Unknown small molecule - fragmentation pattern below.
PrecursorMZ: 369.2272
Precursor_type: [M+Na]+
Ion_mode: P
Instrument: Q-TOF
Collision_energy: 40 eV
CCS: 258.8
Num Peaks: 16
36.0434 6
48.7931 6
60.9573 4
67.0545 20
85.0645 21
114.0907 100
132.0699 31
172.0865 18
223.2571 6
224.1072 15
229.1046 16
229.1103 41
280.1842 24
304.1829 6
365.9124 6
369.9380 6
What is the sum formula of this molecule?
C19H30N4O2
Proposed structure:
N1(c2ccccc2OC)CCC(NC(=O)N2CCC(N(C)C)C2)CC1
